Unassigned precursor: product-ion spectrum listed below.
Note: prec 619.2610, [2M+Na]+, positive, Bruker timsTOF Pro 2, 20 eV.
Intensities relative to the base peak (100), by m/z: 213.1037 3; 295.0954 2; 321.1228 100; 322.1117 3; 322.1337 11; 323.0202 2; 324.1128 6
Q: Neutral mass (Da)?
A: 298.1351
Q: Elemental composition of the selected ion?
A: C28H44N4NaO6S2+
Q: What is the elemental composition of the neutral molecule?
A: C14H22N2O3S
Q: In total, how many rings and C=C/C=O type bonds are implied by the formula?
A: 5
Q: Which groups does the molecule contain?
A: amide, sulfone, aniline nitrogen, benzene ring
Q: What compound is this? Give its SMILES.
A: c1cc(NC(CC)C(N)=O)ccc1CS(=O)(=O)C(C)C
